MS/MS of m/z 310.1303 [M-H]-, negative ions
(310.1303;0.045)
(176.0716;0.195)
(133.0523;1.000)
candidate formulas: C16H17N5O2 (-2.1 ppm), C10H22ClN5O4 (+5.0 ppm), C14H16F3N5 (+5.8 ppm), C11H23ClFN5S (+9.3 ppm); 24 CHNOPSFCl formulas within 10 ppm
formula: C16H17N5O2
fragments: 176.0716 C10H10NO2-, 133.0523 C6H5N4-
smiles: O=C(Nc1nnc2ccccn12)NC(CO)Cc1ccccc1
name: 1-[(2S)-1-hydroxy-3-phenylpropan-2-yl]-3-{[1,2,4]triazolo[4,3-a]pyridin-3-yl}urea
instrument: Bruker timsTOF Pro 2
collision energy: stepped 20/40/60 eV
ccs: 176.8
